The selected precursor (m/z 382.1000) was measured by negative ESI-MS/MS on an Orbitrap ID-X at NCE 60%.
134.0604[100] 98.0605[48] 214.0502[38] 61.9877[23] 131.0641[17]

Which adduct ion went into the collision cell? [M+Cl]-. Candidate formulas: C17H21N3O3S (+0.7 ppm), C12H24F2NO6P (-1.0 ppm), C12H24F3N3OS2 (-2.0 ppm), C14H19F6NO2 (-4.0 ppm), C12H21F4N3O2S (+4.4 ppm); 37 CHNOPSFCl formulas within 5 ppm. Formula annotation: C17H21N3O3S. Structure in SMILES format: CCN=C1SC(CC(=O)Nc2ccc(C(C)=O)cc2)C(=O)N1CC.
